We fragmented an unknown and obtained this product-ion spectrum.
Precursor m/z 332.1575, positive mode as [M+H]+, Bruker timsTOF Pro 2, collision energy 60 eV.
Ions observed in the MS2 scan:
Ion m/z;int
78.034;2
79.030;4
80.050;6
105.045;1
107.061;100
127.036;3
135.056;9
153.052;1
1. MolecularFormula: C18H19F2N3O
2. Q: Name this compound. 1-[2-(2,4-difluorophenyl)piperidin-1-yl]-3-(pyrimidin-2-yl)propan-1-one
3. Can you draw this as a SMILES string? O=C(CCc1ncccn1)N1CCCCC1c1ccc(F)cc1F
